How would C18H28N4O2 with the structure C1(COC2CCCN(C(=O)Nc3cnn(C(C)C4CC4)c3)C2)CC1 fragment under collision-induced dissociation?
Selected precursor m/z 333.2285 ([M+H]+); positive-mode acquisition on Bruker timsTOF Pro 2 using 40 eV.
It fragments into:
(211.120 0.29) "C9H15N4O2+"; (193.109 0.10) "C9H13N4O+"; (178.098 0.07) "C9H12N3O+"; (164.082 0.25) "C8H10N3O+"; (138.128 0.07) "C9H16N+"; (136.051 0.03) "C6H6N3O+"; (128.071 0.08) "C6H10NO2+"; (122.035 0.15) "C5H4N3O+"; (114.092 0.02) "C6H12NO+"; (110.097 0.03) "C7H12N+"; (110.060 0.04) "C6H8NO+"; (110.035 0.24) "C4H4N3O+"; (102.092 0.25) "C5H12NO+"; (84.081 1.00) "C5H10N+"; (69.070 0.07) "C5H9+"
